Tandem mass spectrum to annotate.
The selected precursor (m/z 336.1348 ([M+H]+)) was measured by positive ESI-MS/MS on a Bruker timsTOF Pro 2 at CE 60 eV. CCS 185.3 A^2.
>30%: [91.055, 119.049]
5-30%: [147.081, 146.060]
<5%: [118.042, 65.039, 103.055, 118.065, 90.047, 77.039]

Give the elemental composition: C19H17N3O3. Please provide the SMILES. CCOc1ccc(-c2nc(Cn3ccc(C)c(C#N)c3=O)co2)cc1. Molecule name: 1-{[2-(4-ethoxyphenyl)-1,3-oxazol-4-yl]methyl}-4-methyl-2-oxo-1,2-dihydropyridine-3-carbonitrile.
